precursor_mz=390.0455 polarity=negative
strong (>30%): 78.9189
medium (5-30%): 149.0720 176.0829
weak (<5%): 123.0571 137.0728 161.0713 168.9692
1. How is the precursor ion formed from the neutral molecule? [M-H]-
2. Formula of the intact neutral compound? C17H18BrN3O3
3. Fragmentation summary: 176.0829 C9H10N3O-, 149.0720 C8H9N2O-, 78.9189 Br-
4. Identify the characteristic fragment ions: 78.9189 = bromide
5. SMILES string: COCc1ncc2c(n1)CCN(Cc1ccc(C(=O)O)cc1Br)C2
6. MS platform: Bruker timsTOF Pro 2
7. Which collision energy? 40 eV
8. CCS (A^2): 196.6
